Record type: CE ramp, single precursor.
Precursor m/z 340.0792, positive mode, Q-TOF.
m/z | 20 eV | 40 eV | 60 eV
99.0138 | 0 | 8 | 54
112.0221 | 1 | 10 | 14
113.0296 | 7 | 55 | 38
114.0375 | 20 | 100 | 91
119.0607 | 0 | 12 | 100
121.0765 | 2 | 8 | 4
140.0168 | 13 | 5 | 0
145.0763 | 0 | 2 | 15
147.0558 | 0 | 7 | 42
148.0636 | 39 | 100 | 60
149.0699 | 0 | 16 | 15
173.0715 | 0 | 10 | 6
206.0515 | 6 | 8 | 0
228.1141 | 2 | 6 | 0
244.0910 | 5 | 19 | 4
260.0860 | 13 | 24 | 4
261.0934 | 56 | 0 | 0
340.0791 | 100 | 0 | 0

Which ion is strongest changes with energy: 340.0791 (C14H18N3O3S2+) at the low end, 119.0607 (C7H7N2+) at the high end.
Q: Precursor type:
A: [M+H]+
Q: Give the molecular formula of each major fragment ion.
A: 261.0934 C13H15N3OS+, 260.0860 C13H14N3OS+, 244.0910 C13H14N3S+, 148.0636 C8H8N2O+, 147.0558 C8H7N2O+, 140.0168 C6H6NOS+, 119.0607 C7H7N2+, 114.0375 C5H8NS+
Q: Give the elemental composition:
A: C14H17N3O3S2
Q: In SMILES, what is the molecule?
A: CCc1ncc(C(=O)Nc2ccccc2N(C)S(C)(=O)=O)s1
